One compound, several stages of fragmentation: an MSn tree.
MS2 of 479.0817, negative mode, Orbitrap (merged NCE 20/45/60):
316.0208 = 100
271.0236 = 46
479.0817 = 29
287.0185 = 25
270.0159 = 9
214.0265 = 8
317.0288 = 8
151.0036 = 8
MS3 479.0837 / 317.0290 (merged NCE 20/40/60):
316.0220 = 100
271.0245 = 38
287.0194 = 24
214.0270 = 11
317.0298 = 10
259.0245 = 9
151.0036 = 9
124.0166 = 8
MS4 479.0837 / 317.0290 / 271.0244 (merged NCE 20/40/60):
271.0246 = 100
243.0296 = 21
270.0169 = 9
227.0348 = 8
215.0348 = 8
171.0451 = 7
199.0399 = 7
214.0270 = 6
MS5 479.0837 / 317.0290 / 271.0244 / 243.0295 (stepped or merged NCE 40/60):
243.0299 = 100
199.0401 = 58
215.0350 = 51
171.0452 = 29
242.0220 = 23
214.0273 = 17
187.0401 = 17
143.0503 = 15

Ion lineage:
C21H19O13-, minus C6H10O5 gives C15H9O8-, minus CH2O2 gives C14H7O6-, minus CO gives C13H7O5-
{"adduct": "[M-H]-", "formula": "C21H20O13", "np_class": "Shikimates and Phenylpropanoids / Flavonoids", "name": "myricetin-3-O-hexoside", "smiles": "O=c1c(OC2OC(CO)C(O)C(O)C2O)c(-c2cc(O)c(O)c(O)c2)oc2cc(O)cc(O)c12", "reported_from": "Betula pubescens, Betula pendula, Vitis vinifera, Trifolium repens, among others"}
